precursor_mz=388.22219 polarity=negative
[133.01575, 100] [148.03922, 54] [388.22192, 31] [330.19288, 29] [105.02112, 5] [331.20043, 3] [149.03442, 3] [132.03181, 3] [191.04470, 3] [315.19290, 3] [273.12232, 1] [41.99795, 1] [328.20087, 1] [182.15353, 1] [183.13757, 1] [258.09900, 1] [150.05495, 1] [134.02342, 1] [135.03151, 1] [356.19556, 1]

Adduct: [M-H]-
Formula: C21H31N3O4
Fragments: 331.20043 C19H27N2O3-, 330.19288 C19H26N2O3-, 148.03922 C8H6NO2-, 105.02112 C6H3NO-
Smiles: COc1cc(C=NNC(=O)C2CCC(C(C)(C)C)CC2)ccc1OCC(N)=O
Instrument: Orbitrap ID-X
Collision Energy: merged NCE 20/30/60
